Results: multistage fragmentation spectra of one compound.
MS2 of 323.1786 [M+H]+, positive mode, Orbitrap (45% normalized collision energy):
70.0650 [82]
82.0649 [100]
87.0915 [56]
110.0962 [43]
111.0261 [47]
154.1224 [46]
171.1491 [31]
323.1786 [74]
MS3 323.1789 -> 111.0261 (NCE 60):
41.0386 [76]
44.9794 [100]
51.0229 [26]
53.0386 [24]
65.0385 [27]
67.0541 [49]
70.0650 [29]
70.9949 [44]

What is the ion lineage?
C17H27N2O2S+ -(C11H20N2O2)-> C6H7S+
Molecular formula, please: C17H26N2O2S. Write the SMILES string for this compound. Cc1ccsc1CCC(=O)NC1CCN(C2CCOCC2)C1.
